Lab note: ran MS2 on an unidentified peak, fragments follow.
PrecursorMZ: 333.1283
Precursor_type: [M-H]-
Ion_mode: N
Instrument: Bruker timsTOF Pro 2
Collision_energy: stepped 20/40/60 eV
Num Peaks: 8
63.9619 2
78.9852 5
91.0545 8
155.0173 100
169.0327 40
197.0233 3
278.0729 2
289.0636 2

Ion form [M-H]-; neutral M computed as 333.1283 + 1.0073 = 334.1356.
The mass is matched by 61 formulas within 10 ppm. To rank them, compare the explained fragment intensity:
C17H22N2O3S +1.4 ppm, 100%
C10H19FN8O2S +6.0 ppm, 100%
C11H23N6O2PS +4.5 ppm, 99%
C15H27O4PS -3.6 ppm, 96%
Equal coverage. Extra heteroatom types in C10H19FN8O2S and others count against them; C17H22N2O3S stands (+1.4 ppm, RDBE 8).
Fragment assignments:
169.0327 C8H9O2S-, loss of C9H12N2O
155.0173 C7H7O2S-, loss of C10H14N2O
91.0545 C7H7-, loss of C10H14N2O3S
78.9852 CH3O2S-, loss of C16H18N2O
Our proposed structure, c1cc(S(=O)(=O)CC(C)NC(=O)c2ccc(C)n2C)ccc1C, matches the formula C17H22N2O3S.
